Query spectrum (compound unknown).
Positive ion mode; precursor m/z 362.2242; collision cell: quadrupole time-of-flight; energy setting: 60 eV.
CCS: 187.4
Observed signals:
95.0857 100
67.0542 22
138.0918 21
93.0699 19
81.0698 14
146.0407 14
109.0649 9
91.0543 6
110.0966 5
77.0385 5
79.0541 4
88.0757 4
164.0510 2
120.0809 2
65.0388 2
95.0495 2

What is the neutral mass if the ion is [M+H]+? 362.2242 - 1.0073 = 361.2169 Da.
Of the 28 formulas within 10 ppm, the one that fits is C20H28FN3O2 (+1.0 ppm, RDBE 8).
Annotated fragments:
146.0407 C9H5FN+, loss of C11H24N2O2
138.0918 C8H12NO+, loss of C12H17FN2O
109.0649 C7H9O+, loss of C13H20FN3O
95.0857 C7H11+, loss of C13H18FN3O2
93.0699 C7H9+, loss of C13H20FN3O2
81.0698 C6H9+, loss of C14H20FN3O2
67.0542 C5H7+, loss of C15H22FN3O2
The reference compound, O=C(NCC(c1ccccc1F)N1CCOCC1)N1CCC2CCCC21, has the formula C20H28FN3O2.
